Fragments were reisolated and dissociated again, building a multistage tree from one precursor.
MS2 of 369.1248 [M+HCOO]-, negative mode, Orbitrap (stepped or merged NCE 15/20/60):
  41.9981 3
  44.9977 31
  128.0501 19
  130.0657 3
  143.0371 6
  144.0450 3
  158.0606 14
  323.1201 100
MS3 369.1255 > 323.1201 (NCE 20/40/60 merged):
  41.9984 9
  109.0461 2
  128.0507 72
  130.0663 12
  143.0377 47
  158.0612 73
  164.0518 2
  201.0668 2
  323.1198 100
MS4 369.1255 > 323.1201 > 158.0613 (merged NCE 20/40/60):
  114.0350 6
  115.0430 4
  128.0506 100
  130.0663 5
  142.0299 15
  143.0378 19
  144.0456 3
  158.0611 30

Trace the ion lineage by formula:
C20H18FN2O4- -(CH2O2)-> C19H16FN2O2- -(C9H8FNO)-> C10H8NO-
Deduce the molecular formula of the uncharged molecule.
C19H17FN2O2
Structure, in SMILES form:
COc1ccc2nccc(C(=O)NCCc3ccc(F)cc3)c2c1
